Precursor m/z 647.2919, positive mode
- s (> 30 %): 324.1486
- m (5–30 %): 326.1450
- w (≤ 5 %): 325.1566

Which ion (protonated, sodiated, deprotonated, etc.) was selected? [2M+H]+. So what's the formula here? C14H21N5O2S. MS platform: Bruker timsTOF Pro 2. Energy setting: 20 eV. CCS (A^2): 252.9.
